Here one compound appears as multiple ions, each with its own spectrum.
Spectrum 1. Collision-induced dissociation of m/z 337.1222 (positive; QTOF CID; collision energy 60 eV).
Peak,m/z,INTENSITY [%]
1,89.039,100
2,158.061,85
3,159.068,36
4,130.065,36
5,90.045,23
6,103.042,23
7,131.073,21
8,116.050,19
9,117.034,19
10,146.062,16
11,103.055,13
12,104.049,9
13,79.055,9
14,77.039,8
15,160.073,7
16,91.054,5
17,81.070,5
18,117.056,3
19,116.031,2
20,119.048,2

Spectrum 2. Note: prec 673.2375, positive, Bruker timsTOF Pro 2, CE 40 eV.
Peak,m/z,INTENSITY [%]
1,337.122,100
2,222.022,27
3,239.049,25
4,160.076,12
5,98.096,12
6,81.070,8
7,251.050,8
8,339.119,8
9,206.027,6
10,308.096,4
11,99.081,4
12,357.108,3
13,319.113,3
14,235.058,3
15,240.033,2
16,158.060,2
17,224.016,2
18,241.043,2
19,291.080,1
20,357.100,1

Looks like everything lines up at 336.1149 from 337.1222 as [M+H]+, 336.1151 from 673.2375 as [2M+H]+ neutral.
formula	C16H20N2O4S
fragments	from the [2M+H]+ precursor, 337.122 C16H21N2O4S+; 239.049 C10H11N2O3S+; 222.022 C10H8NO3S+; 160.076 C10H10NO+; 98.096 C6H12N+
smiles	S(=O)(=O)(NCC1CCCCO1)c1ccc(-c2coc(C)n2)cc1
